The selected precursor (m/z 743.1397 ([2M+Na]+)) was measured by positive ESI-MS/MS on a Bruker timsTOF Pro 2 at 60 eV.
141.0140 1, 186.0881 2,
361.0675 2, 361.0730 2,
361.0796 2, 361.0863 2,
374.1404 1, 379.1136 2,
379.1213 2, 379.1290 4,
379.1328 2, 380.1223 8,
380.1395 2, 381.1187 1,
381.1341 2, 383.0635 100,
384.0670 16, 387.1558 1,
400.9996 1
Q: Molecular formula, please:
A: C18H14F2N2O2S
Q: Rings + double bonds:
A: 12
Q: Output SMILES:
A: COc1ccc(-c2nc(NC(=O)c3ccc(F)cc3F)sc2C)cc1
